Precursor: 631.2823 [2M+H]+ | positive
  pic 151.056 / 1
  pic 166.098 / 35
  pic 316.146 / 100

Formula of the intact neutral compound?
C17H18FN3O2
What's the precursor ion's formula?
C34H37F2N6O4+
Annotated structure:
O=C(NC1CCOc2ccc(F)cc21)c1cc2n(n1)CCCC2
Instrument:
Bruker timsTOF Pro 2
Energy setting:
20 eV
CCS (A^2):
236.2
